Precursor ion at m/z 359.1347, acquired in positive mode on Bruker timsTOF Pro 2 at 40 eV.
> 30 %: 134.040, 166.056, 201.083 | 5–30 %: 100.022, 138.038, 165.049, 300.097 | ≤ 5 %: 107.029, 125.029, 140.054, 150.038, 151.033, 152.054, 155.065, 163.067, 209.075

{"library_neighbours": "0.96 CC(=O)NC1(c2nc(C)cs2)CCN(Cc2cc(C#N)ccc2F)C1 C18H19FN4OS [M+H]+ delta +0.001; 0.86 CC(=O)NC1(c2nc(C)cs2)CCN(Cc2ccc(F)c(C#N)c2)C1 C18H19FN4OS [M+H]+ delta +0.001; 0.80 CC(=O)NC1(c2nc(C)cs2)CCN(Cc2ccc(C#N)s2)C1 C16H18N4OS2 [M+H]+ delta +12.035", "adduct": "[M+H]+", "candidate_formulas": "C14H27FO5S2 (-2.7 ppm), C18H19FN4OS (+3.0 ppm), C10H23FN6O3S2 (+4.8 ppm), C12H24F2N4O2S2 (-9.6 ppm); 91 CHNOPSFCl formulas within 10 ppm", "formula": "C18H19FN4OS", "fragments": "201.083 C12H10FN2+, 166.056 C8H10N2S+, 134.040 C8H5FN+", "smiles": "CC(=O)NC1(c2nc(C)cs2)CCN(Cc2ccc(C#N)cc2F)C1"}
